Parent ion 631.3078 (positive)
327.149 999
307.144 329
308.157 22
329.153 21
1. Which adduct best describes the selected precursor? [2M+Na]+
2. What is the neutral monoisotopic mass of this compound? 304.1598
3. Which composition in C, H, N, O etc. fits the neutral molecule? C14H22F2N2O3
4. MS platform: Bruker timsTOF Pro 2
5. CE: 60 eV
6. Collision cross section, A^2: 245.1
